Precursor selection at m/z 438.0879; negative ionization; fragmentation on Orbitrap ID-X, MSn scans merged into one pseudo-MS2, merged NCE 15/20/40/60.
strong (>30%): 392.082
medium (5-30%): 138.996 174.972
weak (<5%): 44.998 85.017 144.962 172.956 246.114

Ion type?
[M+HCOO]-
Monoisotopic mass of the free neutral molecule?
393.0898
From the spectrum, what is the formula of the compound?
C20H21Cl2NO3
Annotated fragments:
392.082 C20H20Cl2NO3-; 174.972 C7H5Cl2O-; 144.962 C6H3Cl2-; 138.996 C7H4ClO-
functional_groups:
amide, alcohol, benzene ring, aryl chloride
Annotation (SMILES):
C(O)(C(=O)NCC1(c2ccccc2)CCOCC1)c1cc(Cl)cc(Cl)c1
